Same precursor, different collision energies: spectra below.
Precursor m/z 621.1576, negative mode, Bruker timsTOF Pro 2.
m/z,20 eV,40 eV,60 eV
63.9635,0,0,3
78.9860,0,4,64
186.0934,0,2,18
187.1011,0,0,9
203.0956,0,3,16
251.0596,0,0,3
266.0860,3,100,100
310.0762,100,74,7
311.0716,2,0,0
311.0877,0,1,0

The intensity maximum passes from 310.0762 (C14H16NO5S-) at low energy to 266.0860 (C13H16NO3S-) at high energy.
adduct: [2M-H]-
fragments: 310.0762 C14H16NO5S-, 266.0860 C13H16NO3S-, 186.0934 C12H12NO-, 78.9860 CH3O2S-
formula: C14H17NO5S
smiles: CCC1(C(=O)Nc2cc(C(=O)O)cc(S(C)(=O)=O)c2)CC1
name: 3-(1-ethylcyclopropaneamido)-5-methanesulfonylbenzoic acid
